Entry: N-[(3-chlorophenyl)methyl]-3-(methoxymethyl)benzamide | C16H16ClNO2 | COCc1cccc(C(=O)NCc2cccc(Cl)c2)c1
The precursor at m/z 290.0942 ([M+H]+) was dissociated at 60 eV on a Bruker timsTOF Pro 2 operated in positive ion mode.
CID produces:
strong (>30%): 89.039 125.016
medium (5-30%): 99.000
weak (<5%): 72.985
